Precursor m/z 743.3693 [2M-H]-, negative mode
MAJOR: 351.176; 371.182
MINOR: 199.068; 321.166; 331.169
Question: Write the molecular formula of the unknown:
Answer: C16H23F3N6O
Question: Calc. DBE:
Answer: 7
Question: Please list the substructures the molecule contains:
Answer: tertiary amine; morpholine; pyrazole; trifluoromethyl
Question: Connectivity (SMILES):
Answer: FC(F)(F)Cn1nc(C)c(C2COCCN2Cc2n[nH]c(CC)n2)c1C
Question: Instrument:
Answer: Bruker timsTOF Pro 2
Question: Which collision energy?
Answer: stepped 20/40/60 eV
Question: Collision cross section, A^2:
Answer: 256.1
